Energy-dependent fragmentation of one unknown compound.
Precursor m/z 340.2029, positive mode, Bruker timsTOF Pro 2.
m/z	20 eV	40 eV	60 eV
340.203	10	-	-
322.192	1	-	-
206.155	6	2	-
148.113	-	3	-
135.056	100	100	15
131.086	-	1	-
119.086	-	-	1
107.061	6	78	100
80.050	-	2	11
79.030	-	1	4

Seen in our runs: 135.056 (C7H7N2O+) tops the low-energy scan, 107.061 (C6H7N2+) tops the high-energy scan.
ADDUCT	[M+H]+
FRAGMENTS	135.056 C7H7N2O+; 107.061 C6H7N2+; 80.050 C5H6N+
FORMULA	C20H25N3O2
SMILES	Cc1ccc(C)c(C2CN(C(=O)CCc3ccncn3)C(C)CO2)c1
NAME	1-[2-(2,5-dimethylphenyl)-5-methylmorpholin-4-yl]-3-(pyrimidin-4-yl)propan-1-one
